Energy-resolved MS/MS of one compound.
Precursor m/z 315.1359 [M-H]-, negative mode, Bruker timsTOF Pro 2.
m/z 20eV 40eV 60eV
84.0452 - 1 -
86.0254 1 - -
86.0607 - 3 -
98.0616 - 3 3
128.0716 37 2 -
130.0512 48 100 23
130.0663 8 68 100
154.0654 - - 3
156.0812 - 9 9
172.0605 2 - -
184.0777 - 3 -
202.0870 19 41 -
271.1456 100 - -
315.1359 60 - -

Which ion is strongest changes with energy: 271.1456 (C16H19N2O2-) at the low end, 130.0663 (C9H8N-) at the high end.
1. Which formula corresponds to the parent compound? C17H20N2O4
2. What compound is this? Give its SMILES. Cc1cccc2c(CCC(=O)N3CCOCC3C(=O)O)c[nH]c12
